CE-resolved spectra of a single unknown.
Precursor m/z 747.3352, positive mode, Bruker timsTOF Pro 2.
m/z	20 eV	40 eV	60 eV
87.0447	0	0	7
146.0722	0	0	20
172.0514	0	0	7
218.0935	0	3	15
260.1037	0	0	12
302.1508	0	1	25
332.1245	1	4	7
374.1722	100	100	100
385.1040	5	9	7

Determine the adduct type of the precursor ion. [2M+H]+. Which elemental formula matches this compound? C19H23N3O5. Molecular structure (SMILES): CC(C)OC1(c2nc(-c3ccc(N4CCCOC4=O)cc3)no2)CCOC1.
